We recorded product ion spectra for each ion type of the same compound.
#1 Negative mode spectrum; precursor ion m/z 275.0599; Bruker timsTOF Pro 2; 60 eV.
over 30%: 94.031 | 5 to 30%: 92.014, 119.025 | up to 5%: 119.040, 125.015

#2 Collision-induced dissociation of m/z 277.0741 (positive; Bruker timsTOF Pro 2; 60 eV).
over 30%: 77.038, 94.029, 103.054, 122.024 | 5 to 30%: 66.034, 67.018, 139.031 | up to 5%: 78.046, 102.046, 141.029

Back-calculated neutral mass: 276.0672 from 275.0599 as [M-H]-; 276.0668 from 277.0741 as [M+H]+.
Formula	C14H13ClN2O2
Fragments	from the [M-H]- precursor, 125.015 C7H6Cl-; 119.025 C6H3N2O-; 94.031 C5H4NO-; 92.014 C5H2NO-
Smiles	O=C(NCCc1ccc(Cl)cc1)c1cccnc1O
